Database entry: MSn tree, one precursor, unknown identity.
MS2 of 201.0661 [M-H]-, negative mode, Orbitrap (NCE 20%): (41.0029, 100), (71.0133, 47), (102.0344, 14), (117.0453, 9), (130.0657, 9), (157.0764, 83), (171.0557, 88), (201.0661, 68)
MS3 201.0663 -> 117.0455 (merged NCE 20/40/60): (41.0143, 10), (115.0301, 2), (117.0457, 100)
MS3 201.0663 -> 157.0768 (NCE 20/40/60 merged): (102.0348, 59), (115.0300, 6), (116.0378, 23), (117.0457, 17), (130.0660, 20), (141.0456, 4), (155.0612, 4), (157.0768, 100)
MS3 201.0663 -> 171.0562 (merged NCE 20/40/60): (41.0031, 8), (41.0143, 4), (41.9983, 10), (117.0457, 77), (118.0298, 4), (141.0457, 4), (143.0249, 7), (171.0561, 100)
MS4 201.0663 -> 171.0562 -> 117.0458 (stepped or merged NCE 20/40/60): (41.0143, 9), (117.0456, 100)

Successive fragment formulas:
C11H9N2O2- -(C4H4O2)-> C7H5N2-
C11H9N2O2- -(CO2)-> C10H9N2-
C11H9N2O2- -(CH2O)-> C10H7N2O- -(C3H2O)-> C7H5N2-
Formula: C11H10N2O2
Smiles: N#Cc1ccccc1N1CC(C(=O)O)C1
